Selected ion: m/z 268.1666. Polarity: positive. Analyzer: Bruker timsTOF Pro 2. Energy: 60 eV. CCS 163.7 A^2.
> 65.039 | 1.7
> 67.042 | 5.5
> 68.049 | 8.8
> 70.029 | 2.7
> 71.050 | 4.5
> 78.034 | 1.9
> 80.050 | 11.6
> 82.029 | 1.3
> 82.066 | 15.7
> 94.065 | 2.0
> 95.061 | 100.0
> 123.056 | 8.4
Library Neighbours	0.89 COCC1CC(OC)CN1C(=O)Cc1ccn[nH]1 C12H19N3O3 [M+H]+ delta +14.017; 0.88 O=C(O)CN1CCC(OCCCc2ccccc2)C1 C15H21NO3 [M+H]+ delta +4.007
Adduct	[M+H]+
Neutral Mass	267.1583
Formula	C13H21N3O3
Groups	amide; methoxy; pyrrolidine; pyrazole
Smiles	COCC1CC(OC)CN1C(=O)Cc1ccnn1C
